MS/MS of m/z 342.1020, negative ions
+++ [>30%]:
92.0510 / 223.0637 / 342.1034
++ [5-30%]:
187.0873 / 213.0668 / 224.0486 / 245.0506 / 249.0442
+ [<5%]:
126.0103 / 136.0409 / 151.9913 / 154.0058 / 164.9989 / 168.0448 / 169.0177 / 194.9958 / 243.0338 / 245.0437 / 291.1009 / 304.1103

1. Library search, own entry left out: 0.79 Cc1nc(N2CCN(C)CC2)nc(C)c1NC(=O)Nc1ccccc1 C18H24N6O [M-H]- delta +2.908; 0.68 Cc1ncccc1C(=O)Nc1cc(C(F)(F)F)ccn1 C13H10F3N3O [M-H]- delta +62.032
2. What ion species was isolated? [M-H]-
3. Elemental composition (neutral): C18H18ClN3O2
4. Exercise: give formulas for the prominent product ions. 249.0442 C12H10ClN2O2-; 245.0506 C13H10ClN2O-; 223.0637 C11H12ClN2O-; 187.0873 C11H11N2O-; 92.0510 C6H6N-
5. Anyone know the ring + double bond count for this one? 11
6. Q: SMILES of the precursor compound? Cc1ncccc1C(=O)Nc1cc(Cl)ccc1C(=O)N1CCCC1
7. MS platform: Bruker timsTOF Pro 2
8. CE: 40 eV
9. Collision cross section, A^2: 180.0
